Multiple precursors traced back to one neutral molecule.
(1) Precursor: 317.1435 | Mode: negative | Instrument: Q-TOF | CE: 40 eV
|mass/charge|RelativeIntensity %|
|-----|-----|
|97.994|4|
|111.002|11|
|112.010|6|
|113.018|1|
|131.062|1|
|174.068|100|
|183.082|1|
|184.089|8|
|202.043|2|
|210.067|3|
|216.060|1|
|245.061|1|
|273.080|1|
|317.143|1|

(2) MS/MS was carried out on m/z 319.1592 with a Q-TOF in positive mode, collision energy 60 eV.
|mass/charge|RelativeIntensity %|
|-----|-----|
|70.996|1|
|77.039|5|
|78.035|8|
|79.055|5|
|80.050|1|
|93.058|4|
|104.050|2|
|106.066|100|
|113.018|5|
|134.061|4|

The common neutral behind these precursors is 318.1508 from 317.1435 as [M-H]-; 318.1519 from 319.1592 as [M+H]+.
{"formula": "C16H22N4OS", "fragments": "from the [M+H]+ precursor, 134.061 C8H8NO+, 113.018 C4H5N2S+, 106.066 C7H8N+, 78.035 C5H4N+, 77.039 C6H5+", "smiles": "CCN(CC)Cc1csc(NC(=O)CCc2ccncc2)n1", "name": "N-{4-[(diethylamino)methyl]-1,3-thiazol-2-yl}-3-(pyridin-4-yl)propanamide"}
